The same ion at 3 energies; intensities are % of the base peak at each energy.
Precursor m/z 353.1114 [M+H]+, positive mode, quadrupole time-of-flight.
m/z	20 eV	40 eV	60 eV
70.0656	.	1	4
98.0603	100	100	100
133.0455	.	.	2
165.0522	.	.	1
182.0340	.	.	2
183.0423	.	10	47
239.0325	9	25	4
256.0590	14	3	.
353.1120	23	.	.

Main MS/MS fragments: 256.0590 C12H9F3NO2+, 239.0325 C12H6F3O2+, 183.0423 C10H6F3+, 98.0603 C5H8NO+. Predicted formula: C17H15F3N2O3. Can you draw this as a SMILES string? CN1CC(NC(=O)c2ccc(-c3cccc(C(F)(F)F)c3)o2)CC1=O.
